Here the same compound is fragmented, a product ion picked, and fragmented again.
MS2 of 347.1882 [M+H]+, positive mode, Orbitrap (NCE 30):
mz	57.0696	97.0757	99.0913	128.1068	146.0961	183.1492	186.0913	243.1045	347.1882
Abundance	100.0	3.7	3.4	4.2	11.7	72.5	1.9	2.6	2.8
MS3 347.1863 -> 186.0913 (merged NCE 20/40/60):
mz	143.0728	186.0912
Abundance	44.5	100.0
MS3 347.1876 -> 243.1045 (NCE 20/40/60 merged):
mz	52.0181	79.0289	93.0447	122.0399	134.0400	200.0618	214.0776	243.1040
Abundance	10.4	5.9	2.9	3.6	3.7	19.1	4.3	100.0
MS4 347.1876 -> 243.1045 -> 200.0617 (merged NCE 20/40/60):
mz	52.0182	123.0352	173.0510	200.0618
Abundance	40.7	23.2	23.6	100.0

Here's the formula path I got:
C18H24FN4O2+ -(C5H12O2)-> C13H12FN4+ -(C2H5N)-> C11H7FN3+
Deduce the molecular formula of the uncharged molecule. C18H23FN4O2. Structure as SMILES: CC(C)(C)C(=O)N1CCN(Cc2noc(-c3ccc(F)cc3)n2)CC1.
